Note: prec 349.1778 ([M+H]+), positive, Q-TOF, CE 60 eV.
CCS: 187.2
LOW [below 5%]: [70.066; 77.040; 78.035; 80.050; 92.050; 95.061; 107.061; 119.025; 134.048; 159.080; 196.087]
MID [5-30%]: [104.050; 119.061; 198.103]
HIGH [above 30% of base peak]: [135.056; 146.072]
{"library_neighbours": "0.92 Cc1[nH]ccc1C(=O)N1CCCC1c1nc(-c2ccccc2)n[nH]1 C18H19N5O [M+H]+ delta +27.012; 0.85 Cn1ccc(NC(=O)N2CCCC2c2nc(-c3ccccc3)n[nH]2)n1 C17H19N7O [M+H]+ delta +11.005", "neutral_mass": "348.1699", "formula": "C19H20N6O", "diagnostic_ions": "77.040 = phenyl; 70.066 = pyrrolinium (proline/pyrrolidine immonium)", "groups": "urea; benzene ring; pyridine; pyrrolidine", "smiles": "C1CC(c2nc(-c3ccccc3)n[nH]2)N(C(=O)Nc2ccnc(C)c2)C1"}
